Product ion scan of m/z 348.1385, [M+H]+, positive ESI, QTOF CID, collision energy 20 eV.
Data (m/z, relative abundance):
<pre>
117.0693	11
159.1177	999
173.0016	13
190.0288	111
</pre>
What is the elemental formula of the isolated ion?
C17H22N3O3S+
Loss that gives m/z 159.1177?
C5H7N3O3S
From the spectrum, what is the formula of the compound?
C17H21N3O3S
Compute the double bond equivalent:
9
Groups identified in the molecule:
amide; sulfone; benzene ring; imidazole
2D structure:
n1cc[nH]c1S(=O)(=O)CC(=O)NC(C)c1ccc2c(c1)CCCC2
Any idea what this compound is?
2-(1H-imidazole-2-sulfonyl)-N-[1-(5,6,7,8-tetrahydronaphthalen-2-yl)ethyl]acetamide
